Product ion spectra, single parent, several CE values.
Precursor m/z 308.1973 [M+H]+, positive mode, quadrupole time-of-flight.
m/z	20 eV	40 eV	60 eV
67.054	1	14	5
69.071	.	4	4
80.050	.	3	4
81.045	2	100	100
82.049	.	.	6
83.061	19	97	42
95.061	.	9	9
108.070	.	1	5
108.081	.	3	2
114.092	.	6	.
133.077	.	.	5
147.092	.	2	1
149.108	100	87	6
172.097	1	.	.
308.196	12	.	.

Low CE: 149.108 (C9H13N2+) most intense. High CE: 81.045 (C4H5N2+) most intense.
1. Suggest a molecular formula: C16H25N3O3
2. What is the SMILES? C1CCN(Cc2ccnn2C2CCCC2)C1(COC)C(=O)O
